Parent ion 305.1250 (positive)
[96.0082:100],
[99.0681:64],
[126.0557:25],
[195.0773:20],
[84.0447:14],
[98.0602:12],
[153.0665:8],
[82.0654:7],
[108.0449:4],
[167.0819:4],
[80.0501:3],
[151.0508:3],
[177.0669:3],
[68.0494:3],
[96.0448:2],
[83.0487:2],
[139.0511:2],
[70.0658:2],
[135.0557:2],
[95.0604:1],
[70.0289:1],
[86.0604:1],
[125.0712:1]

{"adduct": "[M+H]+", "candidate_formulas": "C14H16N4O4 (+1.9 ppm), C10H23F2N2O2PS (-2.9 ppm), C10H22ClFN2O5 (-7.9 ppm); 41 CHNOPSFCl formulas within 10 ppm", "formula": "C14H16N4O4", "fragments": "195.0773 C9H11N2O3+; 153.0665 C7H9N2O2+; 126.0557 C6H8NO2+; 108.0449 C6H6NO+; 98.0602 C5H8NO+; 96.0082 C4H2NO2+; 84.0447 C4H6NO+; 82.0654 C5H8N+", "smiles": "CC1OCCN(C(=O)c2ccon2)C1c1nc(C2CC2)no1", "instrument": "Bruker timsTOF Pro 2", "collision_energy": "40 eV", "ccs": "165.7"}
